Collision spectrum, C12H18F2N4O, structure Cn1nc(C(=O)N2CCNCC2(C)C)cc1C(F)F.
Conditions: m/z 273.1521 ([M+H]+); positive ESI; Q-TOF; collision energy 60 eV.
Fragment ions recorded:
80.0365 : 9 / 81.0449 : 16 / 83.0292 : 5 / 84.0244 : 7 / 108.0556 : 40 / 111.0349 : 2 / 124.0305 : 2 / 138.0458 : 4 / 158.0526 : 62 / 159.0367 : 100
